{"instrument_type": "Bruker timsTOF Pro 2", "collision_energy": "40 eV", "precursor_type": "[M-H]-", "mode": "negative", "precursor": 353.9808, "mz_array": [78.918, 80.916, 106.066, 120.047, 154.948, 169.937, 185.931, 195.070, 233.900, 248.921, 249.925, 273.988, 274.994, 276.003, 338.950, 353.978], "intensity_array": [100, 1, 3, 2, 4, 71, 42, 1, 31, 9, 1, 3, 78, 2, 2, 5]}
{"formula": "C14H14BrNO3S", "smiles": "COc1cc(S(=O)(=O)Nc2ccccc2C)ccc1Br"}
